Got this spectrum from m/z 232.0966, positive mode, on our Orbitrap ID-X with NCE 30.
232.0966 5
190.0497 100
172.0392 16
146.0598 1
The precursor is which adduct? [M+H]+. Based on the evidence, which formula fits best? C13H13NO3. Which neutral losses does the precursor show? C3H6 (propene) to 190.0497. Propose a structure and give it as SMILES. c12ccccc1c(C(=O)O)cn(C(C)C)c2=O.
